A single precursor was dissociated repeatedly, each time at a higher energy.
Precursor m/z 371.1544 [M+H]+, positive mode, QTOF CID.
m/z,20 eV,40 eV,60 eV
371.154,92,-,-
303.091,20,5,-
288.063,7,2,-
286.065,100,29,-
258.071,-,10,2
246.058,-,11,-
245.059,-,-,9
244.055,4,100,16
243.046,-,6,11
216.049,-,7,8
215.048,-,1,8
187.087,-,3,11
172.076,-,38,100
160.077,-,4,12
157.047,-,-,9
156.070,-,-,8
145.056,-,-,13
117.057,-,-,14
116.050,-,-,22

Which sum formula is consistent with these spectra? C19H22N4O2S. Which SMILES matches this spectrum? COc1ccc2c(C)cc3nnc(SCC(=O)NC(C)C4CC4)n3c2c1.
